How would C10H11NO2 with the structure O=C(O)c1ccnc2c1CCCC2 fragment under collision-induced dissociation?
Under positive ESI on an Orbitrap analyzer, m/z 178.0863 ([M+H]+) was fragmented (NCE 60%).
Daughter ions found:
+++ (above 30% of base peak): 86.0032, 106.0648 [C7H8N+], 150.0546 [C8H8NO2+]
++ (5-30%): 93.0570 [C6H7N+], 94.0648 [C6H8N+], 95.0488, 117.0570 [C8H7N+], 118.0648 [C8H8N+], 122.0598 [C7H8NO+], 132.0805 [C9H10N+], 134.0961 [C9H12N+], 137.0469 [C7H7NO2+], 150.0911 [C9H12NO+], 162.0548 [C9H8NO2+], 178.0861 [C10H12NO2+]
